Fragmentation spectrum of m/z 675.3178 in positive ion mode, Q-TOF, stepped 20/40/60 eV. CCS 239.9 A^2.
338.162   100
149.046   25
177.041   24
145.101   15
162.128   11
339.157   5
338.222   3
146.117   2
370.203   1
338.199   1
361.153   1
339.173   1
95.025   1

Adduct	[2M+H]+
Formula	C18H19N5O2
Smiles	Cc1ccccc1C1CCCN1C(=O)Cn1ncn2nccc2c1=O
Name	5-{2-[2-(2-methylphenyl)pyrrolidin-1-yl]-2-oxoethyl}-4H,5H-pyrazolo[1,5-d][1,2,4]triazin-4-one
